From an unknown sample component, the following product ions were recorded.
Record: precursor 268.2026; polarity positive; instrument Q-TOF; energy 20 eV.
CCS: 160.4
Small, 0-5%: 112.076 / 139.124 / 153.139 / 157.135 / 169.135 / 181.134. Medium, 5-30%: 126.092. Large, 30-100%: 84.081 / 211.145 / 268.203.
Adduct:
[M+H]+
Deduce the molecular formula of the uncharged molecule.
C14H25N3O2
Suggested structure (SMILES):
C1CCN(C(C)=O)CC1N(C)C(=O)C1CCN1CC
